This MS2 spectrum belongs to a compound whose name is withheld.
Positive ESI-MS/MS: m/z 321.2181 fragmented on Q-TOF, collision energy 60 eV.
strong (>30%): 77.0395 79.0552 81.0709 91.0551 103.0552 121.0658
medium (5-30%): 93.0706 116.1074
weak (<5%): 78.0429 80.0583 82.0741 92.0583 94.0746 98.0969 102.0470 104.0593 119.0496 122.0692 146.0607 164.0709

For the [M+H]+ case the neutral comes to 321.2181 - 1.0073 = 320.2108 Da.
The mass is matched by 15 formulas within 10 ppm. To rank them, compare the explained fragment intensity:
C18H28N2O3 +2.6 ppm, 98%
C16H25FN6 -5.2 ppm, 95%
C23H28O -10.0 ppm, 93%
C12H29N6O2P +5.8 ppm, 43%
Checked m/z 164.0709 again - fits C9H10NO2+ under C18H28N2O3, nothing fits under C16H25FN6.
The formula C18H28N2O3 best accounts for the observed fragments, at +2.6 ppm and RDBE 6.
Reading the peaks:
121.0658 C8H9O+, loss of C10H20N2O2
103.0552 C8H7+, loss of C10H22N2O3
81.0709 C6H9+, loss of C12H20N2O3
79.0552 C6H7+, loss of C12H22N2O3
77.0395 C6H5+, loss of C12H24N2O3; phenyl
Fragment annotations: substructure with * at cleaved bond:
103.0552 *CCc1ccc(*)cc1
81.0709 *CC1CCC(*)C1
77.0395 *c1ccc(*)cc1
What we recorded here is 3-[(1S,3R)-3-(hydroxymethyl)cyclopentyl]-1-{2-[4-(propan-2-yloxy)phenyl]ethyl}urea, with formula C18H28N2O3 and SMILES OCC1CCC(NC(=O)NCCc2ccc(OC(C)C)cc2)C1.
